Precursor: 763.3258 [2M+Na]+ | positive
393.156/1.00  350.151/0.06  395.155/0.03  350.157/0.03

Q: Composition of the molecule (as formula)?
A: C16H26N4O4S
Q: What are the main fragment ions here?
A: 393.156 C16H26N4NaO4S+; 350.151 C15H25N3NaO3S+
Q: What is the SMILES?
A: CCCC(NC(N)=O)C(=O)NCc1cccc(S(=O)(=O)NC(C)C)c1
Q: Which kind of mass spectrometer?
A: Bruker timsTOF Pro 2
Q: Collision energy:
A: 60 eV
Q: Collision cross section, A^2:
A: 261.8
